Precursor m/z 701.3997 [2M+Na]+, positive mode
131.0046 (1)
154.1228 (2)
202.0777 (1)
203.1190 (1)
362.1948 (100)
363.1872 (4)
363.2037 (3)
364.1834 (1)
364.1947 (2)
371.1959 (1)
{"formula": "C19H25N5O", "fragments": "362.1948 C19H25N5NaO+", "smiles": "Cc1cc2c(N3CC(NC(=O)C4(C)CC5CCC4C5)C3)nccn2n1", "instrument": "Bruker timsTOF Pro 2", "collision_energy": "20/40/60 eV combined", "ccs": "252.8"}
